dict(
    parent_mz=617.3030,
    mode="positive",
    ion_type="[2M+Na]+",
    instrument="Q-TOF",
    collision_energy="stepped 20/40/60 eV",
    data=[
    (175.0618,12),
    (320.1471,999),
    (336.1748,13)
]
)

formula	C15H23NO5
rdbe	5
smiles	COCC1CN(C(=O)c2oc(CO)cc2C)CC(C)(C)O1
